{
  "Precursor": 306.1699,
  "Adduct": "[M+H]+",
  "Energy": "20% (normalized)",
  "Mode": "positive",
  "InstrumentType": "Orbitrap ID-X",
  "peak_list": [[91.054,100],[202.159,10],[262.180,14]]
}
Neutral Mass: 305.1627
Formula: C17H23NO4
Diagnostic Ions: 91.054 = benzyl/tropylium
Groups: ester; methoxy; carbamate; benzene ring
Smiles: COC(=O)C(NC(=O)OCc1ccccc1)C1CCCCC1
